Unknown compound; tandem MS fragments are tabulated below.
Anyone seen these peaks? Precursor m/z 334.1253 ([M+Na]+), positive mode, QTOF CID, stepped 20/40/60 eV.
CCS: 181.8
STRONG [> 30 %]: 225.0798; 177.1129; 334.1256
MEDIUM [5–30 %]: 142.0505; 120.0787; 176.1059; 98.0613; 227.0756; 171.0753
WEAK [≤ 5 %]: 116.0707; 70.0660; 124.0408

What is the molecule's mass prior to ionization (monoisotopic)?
311.1355
Precursor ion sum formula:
C16H22FNNaO2S+
Major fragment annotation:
225.0798 C9H16NNaO2S+, 120.0787 C6H11NNa+, 98.0613 C5H8NO+
m/z 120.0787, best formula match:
C6H11NNa+
Going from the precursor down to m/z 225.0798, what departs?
C7H6F
What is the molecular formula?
C16H22FNO2S
In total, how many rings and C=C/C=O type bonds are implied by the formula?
6
What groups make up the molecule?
amide; benzene ring; aryl fluoride
Name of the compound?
N-cyclohexyl-2-[(3-fluorophenyl)methanesulfinyl]propanamide
Structure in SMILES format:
CC(C(=O)NC1CCCCC1)S(=O)Cc1cccc(F)c1
